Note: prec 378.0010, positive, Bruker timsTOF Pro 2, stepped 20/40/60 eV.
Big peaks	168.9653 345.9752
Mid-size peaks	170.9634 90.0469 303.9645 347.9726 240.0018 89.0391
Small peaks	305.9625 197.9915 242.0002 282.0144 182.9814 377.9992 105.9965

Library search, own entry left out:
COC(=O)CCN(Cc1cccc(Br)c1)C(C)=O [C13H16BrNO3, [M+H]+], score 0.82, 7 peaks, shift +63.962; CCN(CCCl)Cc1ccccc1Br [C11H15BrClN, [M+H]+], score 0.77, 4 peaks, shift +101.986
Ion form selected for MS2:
[M+H]+
Candidate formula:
C13H16BrNO5S
Which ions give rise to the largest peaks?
345.9752 C12H13BrNO4S+, 303.9645 C10H11BrNO3S+, 168.9653 C7H6Br+, 90.0469 C7H6+, 89.0391 C7H5+
Annotated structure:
COC(=O)CCNC(=O)CS(=O)(=O)Cc1cccc(Br)c1
